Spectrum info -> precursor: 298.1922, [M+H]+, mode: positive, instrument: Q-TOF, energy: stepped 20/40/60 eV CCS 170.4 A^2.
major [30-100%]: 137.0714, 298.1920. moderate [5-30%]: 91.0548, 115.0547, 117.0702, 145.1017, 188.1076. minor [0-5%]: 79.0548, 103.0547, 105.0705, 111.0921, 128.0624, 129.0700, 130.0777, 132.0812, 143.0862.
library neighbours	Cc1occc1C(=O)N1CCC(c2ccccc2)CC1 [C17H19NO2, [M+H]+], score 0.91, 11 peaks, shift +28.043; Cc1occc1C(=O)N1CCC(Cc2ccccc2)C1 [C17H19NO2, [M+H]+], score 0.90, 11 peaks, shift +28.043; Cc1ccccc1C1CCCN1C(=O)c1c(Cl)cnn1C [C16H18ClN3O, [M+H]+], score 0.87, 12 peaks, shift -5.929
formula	C18H23N3O
diagnostic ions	91.0548 = benzyl/tropylium
smiles	CCC1c2ccccc2CCN1C(=O)c1c(C)nn(C)c1C
name	1-ethyl-2-(1,3,5-trimethyl-1H-pyrazole-4-carbonyl)-1,2,3,4-tetrahydroisoquinoline
